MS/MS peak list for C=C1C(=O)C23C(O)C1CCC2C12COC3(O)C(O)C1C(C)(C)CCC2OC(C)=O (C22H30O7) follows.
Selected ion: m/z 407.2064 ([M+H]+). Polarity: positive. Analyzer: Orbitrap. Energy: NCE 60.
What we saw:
S (>30%): [79.054 [C6H7+] / 81.069 [C6H9+] / 91.054 [C7H7+] / 93.070 [C7H9+] / 95.085 [C7H11+] / 103.054 [C8H7+] / 105.069 [C8H9+] / 107.085 [C8H11+] / 119.085 [C9H11+] / 131.085 [C10H11+] / 133.064 [C9H9O+] / 155.085 / 167.085 / 169.101 / 197.096]
M (5-30%): [129.069 [C10H9+] / 171.080 / 181.101 / 183.080 / 209.096]
